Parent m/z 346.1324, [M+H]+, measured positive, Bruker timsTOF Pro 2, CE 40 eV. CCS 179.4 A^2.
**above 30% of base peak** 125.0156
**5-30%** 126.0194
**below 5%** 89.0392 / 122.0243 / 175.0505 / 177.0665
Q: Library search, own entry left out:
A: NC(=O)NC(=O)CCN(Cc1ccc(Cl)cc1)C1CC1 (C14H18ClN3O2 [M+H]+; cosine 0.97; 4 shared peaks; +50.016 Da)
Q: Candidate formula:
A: C18H20ClN3O2
Q: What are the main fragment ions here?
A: 125.0156 C7H6Cl+
Q: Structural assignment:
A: O=C(c1cccc(=O)[nH]1)N1CCCN(Cc2ccc(Cl)cc2)CC1
